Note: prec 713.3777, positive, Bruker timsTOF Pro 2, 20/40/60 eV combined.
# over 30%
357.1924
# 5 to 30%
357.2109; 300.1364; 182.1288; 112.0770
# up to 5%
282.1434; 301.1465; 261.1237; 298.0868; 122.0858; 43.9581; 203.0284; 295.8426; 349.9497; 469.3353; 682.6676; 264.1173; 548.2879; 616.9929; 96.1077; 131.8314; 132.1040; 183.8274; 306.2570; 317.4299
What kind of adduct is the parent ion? [2M+H]+. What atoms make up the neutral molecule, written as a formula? C19H24N4O3. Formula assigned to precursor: C38H49N8O6+. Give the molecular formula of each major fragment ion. 357.1924 C19H25N4O3+, 182.1288 C9H16N3O+, 112.0770 C6H10NO+. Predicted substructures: amide, tertiary amine, benzene ring, morpholine, imidazole. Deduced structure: CN1CCOC(CNC(=O)c2ccc3c(c2)COC3)C1c1cncn1C.
